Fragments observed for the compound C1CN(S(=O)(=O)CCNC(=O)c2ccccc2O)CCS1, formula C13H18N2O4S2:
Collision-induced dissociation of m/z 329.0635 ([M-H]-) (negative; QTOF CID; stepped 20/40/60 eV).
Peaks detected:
64.9701 ... 2
91.0189 ... 4
93.0346 ... 8
102.0384 ... 2
118.0298 ... 21
120.0127 ... 2
136.0407 ... 100
162.0565 ... 3
166.0002 ... 55
178.0508 ... 6
329.0632 ... 30
